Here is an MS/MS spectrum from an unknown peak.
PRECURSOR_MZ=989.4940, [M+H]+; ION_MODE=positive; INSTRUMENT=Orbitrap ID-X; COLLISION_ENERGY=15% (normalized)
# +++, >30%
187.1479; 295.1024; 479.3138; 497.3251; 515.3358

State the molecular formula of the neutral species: C48H76O21. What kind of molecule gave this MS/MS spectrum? Lipids and lipid-like molecules / Prenol lipids. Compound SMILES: C1(O)C(CO)OC(OC(=O)C23CCC(C)(C(=O)OC)CC2C2=CCC4C5(C)CC(O)C(OC6OCC(OC7OC(CO)C(O)C(O)C7O)C(O)C6O)C(C)(CO)C5CCC4(C)C2(C)CC3)C(O)C1O. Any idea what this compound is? Esculentoside H. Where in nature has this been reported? Phytolacca americana, Phytolacca acinosa, Phytolacca octandra and 1 more.
